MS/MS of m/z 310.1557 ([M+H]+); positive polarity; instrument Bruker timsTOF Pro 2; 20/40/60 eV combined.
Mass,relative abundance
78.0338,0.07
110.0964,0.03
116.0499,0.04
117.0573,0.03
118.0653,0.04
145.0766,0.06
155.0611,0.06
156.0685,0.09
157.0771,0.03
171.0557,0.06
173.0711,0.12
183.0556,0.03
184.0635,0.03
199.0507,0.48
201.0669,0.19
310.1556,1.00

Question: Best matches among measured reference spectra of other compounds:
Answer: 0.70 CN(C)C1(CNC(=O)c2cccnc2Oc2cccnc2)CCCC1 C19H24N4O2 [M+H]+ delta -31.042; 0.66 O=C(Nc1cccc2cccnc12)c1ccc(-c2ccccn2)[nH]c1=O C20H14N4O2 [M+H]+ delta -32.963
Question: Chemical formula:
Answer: C18H19N3O2
Question: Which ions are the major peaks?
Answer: 201.0669 C11H9N2O2+, 199.0507 C11H7N2O2+, 173.0711 C10H9N2O+, 156.0685 C10H8N2+, 78.0338 C5H4N+
Question: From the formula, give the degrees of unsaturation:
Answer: 11
Question: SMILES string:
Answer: O=C(c1cccnc1Oc1cccnc1)N1CC2CCCC2C1
